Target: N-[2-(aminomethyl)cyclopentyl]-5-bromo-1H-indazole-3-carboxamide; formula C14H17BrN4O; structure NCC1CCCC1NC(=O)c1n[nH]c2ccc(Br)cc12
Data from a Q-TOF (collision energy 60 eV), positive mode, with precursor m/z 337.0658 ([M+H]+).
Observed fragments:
222.9509	100
116.0378	38
167.9449	34
194.9563	20
166.9500	13
81.0710	3
144.0326	3
79.0550	2
143.0486	2
Collision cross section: 177.9
